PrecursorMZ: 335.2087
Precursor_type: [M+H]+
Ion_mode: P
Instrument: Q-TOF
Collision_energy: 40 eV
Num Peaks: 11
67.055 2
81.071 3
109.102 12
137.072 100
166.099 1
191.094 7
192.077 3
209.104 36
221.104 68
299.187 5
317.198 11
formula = C17H26N4O3
name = rac-N-{2-[(1R,2R)-2-hydroxycyclohexyl]ethyl}-6-(morpholin-4-yl)pyrimidine-4-carboxamide
smiles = O=C(NCCC1CCCCC1O)c1cc(N2CCOCC2)ncn1
